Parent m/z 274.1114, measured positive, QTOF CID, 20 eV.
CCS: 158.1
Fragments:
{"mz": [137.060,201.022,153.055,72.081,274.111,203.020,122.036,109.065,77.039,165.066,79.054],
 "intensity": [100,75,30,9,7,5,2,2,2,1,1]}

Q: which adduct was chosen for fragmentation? [M+H]+. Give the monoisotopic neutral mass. 273.1035. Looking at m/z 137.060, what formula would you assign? C8H9O2+. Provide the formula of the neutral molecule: C12H19NO4S. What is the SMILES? CCN(CC)S(=O)(=O)c1ccc(OC)c(OC)c1.
